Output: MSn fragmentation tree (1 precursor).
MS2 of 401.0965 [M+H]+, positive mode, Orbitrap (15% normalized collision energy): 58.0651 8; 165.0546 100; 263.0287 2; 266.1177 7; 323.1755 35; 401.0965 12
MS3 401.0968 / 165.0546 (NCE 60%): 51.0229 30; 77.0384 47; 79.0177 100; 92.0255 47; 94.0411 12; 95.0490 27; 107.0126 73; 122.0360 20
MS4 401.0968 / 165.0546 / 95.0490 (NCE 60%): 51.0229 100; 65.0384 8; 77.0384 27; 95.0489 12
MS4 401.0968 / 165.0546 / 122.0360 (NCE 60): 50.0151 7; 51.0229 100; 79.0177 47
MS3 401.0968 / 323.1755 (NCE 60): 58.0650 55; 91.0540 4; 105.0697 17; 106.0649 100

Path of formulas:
C20H18FN2O4S+, minus C11H9FN2OS gives C9H9O3+, minus C3H2O2 gives C6H7O+
C20H18FN2O4S+, minus C11H9FN2OS gives C9H9O3+, minus C2H3O gives C7H6O2+
FORMULA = C20H17FN2O4S
SMILES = COc1ccc(OC)c(C(=O)CSc2nccn(-c3cccc(F)c3)c2=O)c1
